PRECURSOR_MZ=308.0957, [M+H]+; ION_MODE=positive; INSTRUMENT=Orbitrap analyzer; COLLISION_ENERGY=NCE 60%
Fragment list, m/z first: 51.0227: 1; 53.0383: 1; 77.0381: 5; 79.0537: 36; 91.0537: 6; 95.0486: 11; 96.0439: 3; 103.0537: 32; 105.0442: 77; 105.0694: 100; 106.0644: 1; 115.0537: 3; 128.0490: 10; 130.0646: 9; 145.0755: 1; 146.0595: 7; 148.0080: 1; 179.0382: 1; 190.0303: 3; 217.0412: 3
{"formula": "C16H13N5S", "smiles": "c1ccc(CCc2nn3c(-c4ccccn4)nnc3s2)cc1"}
